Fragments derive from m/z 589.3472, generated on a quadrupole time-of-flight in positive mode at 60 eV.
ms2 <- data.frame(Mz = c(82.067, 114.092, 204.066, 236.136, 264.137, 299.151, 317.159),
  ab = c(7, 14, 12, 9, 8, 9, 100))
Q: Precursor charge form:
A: [2M+H]+
Q: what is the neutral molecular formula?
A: C14H22N4O3
Q: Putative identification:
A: 2-(methoxymethyl)-N-methyl-1-[2-(5-methyl-1H-pyrazol-3-yl)acetyl]pyrrolidine-2-carboxamide
Q: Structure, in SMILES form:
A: CNC(=O)C1(COC)CCCN1C(=O)Cc1cc(C)[nH]n1
